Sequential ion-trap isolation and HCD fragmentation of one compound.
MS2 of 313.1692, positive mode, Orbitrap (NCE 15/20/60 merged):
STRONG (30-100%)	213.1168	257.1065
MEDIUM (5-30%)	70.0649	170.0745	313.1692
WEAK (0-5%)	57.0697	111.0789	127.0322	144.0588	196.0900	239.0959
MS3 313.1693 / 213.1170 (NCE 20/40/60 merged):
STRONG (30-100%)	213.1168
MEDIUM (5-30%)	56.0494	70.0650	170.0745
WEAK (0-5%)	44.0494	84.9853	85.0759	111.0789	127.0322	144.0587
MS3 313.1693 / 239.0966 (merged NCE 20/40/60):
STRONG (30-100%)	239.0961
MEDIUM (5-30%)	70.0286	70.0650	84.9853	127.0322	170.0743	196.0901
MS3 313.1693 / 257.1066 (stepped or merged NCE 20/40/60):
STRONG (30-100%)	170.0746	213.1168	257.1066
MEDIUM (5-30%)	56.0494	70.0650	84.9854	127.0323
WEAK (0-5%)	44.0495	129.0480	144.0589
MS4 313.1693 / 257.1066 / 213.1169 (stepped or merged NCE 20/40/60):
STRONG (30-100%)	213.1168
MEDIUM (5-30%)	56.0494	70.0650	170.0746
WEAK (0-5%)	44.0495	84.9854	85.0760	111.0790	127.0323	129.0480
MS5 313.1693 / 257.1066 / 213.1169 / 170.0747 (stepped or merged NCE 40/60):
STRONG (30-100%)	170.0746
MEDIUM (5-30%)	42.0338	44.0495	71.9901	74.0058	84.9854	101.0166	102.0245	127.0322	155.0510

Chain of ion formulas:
C14H25N4O2S+, minus C5H8O2 gives C9H17N4S+
C14H25N4O2S+, minus C4H10O gives C10H15N4OS+
C14H25N4O2S+, minus C4H8 gives C10H17N4O2S+, minus CO2 gives C9H17N4S+, minus C2H5N gives C7H12N3S+
1. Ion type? [M+H]+
2. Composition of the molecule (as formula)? C14H24N4O2S
3. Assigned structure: CC(C)c1nnc(N2CCN(C(=O)OC(C)(C)C)CC2)s1
